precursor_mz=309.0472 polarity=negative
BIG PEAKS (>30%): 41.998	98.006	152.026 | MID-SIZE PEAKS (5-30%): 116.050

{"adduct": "[M-H]-", "candidate_formulas": "C14H15ClN2O2S (+0.6 ppm), C9H18ClF3N2S2 (-2.3 ppm), C10H16FN2O4PS (-2.5 ppm); 42 CHNOPSFCl formulas within 5 ppm", "formula": "C14H15ClN2O2S", "precursor_ion": "C14H14ClN2O2S-", "smiles": "COC(CNC(=O)Nc1cccs1)c1ccccc1Cl", "instrument": "Orbitrap ID-X", "collision_energy": "NCE 60"}
